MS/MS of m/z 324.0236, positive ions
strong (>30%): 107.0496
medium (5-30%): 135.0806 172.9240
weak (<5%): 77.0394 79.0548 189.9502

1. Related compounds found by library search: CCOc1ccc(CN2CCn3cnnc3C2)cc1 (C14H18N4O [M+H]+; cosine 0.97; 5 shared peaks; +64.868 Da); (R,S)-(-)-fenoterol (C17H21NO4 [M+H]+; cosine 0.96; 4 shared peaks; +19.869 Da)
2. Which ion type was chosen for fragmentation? [M+H]+
3. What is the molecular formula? C14H14BrNO3
4. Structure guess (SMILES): C(C)(Cc1ccc(O)cc1)NC(=O)c1coc(Br)c1
5. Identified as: 5-bromo-N-[1-(4-hydroxyphenyl)propan-2-yl]furan-3-carboxamide
6. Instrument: Bruker timsTOF Pro 2
7. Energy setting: 40 eV
8. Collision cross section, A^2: 164.0
